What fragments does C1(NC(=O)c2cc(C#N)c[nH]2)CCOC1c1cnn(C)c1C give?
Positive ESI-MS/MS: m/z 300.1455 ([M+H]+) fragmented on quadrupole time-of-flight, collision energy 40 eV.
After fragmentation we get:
Tall (over 30%) at m/z 86.060 [C4H8NO+], 97.077 [C5H9N2+], 109.077 [C6H9N2+], 152.119 [C8H14N3+], 164.119 [C9H14N3+], 182.129 [C9H16N3O+].
Medium (5 to 30%) at m/z 95.061 [C5H7N2+], 119.025 [C6H3N2O+], 121.077 [C7H9N2+], 123.092 [C7H11N2+], 135.093 [C8H11N2+], 137.072 [C7H9N2O+], 137.108 [C8H13N2+], 147.093 [C9H11N2+], 149.096, 165.103 [C9H13N2O+].
CCS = 180.0
